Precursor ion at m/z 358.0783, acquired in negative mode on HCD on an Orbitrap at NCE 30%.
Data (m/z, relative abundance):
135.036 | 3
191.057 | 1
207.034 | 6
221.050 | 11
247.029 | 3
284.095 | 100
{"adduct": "[M-H]-", "formula": "C16H14FN5O2S", "smiles": "Cc1nc2nc(SCC(=O)Nc3ccc(F)cc3)[nH]c(=O)c2nc1C"}
